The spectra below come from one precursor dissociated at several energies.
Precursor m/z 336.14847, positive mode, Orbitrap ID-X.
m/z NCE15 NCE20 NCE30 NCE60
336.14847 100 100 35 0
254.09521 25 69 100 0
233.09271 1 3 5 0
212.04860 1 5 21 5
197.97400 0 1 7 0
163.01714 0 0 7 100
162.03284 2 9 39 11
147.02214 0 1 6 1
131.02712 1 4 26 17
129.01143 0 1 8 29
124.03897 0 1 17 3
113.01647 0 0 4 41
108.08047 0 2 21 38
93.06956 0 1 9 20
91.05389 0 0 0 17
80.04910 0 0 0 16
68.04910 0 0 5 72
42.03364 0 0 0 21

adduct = [M+H]+
fragments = 254.09521 C11H16N3O2S+; 212.04860 C8H10N3O2S+; 162.03284 C4H8N3O2S+; 129.01143 C4H5N2OS+; 108.08047 C7H10N+; 93.06956 C7H9+; 91.05389 C7H7+; 80.04910 C5H6N+
formula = C15H21N5O2S
smiles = Cc1cnn(C2CC3CCC(C2)N3S(=O)(=O)c2cn(C)cn2)c1
